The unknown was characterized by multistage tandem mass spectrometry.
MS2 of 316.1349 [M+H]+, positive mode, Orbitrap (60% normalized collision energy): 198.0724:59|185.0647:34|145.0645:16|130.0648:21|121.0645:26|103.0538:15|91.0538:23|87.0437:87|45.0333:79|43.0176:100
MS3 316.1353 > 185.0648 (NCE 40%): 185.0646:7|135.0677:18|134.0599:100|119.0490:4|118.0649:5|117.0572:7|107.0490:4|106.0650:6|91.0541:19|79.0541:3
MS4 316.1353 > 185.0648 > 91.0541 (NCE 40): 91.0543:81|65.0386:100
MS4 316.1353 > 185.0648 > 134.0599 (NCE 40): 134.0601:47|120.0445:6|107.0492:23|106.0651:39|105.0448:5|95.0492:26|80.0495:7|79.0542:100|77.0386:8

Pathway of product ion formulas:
C15H20F2NO4+ -(C6H11O3)-> C9H9F2NO+ -(C2H2F2NO)-> C7H7+
C15H20F2NO4+ -(C6H11O3)-> C9H9F2NO+ -(CHF2)-> C8H8NO+
formula	C15H19F2NO4
smiles	O=C(O)CCCN1CCOC(c2ccc(OC(F)F)cc2)C1
